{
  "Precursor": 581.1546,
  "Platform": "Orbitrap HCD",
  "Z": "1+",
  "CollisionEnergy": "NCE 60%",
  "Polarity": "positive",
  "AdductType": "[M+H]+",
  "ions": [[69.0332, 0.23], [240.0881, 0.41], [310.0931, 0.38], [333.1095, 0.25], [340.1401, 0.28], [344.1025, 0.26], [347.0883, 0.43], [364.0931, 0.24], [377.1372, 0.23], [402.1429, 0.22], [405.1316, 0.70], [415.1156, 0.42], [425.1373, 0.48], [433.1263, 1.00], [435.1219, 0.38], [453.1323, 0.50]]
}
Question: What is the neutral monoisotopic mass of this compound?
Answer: 580.1483
Question: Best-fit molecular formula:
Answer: C23H26FN6O9P
Question: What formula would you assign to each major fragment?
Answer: 240.0881 C12H10N5O+; 69.0332 C4H5O+
Question: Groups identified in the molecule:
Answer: lactam; methoxy; aniline nitrogen; phosphate; benzene ring; pyridine; pyrimidine
Question: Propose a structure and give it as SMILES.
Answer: COc1cc(Nc2ncc(F)c(Nc3ccc4c(n3)N(COP(=O)(O)O)C(=O)C(C)(C)O4)n2)cc(OC)c1OC
Question: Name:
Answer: Fostamatinib
